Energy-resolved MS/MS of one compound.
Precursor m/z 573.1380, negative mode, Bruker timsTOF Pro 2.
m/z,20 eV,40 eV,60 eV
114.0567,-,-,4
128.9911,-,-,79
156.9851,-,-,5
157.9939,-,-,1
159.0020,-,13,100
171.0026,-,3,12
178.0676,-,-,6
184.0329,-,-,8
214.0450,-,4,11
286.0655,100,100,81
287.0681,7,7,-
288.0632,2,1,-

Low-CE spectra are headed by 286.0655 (C13H14ClFNO3-); high-CE spectra are headed by 159.0020 (C7H5ClFO-).
ADDUCT	[2M-H]-
FORMULA	C13H15ClFNO3
SMILES	O=C(O)CCN1CCOC(c2ccc(F)c(Cl)c2)C1
NAME	3-[2-(3-chloro-4-fluorophenyl)morpholin-4-yl]propanoic acid
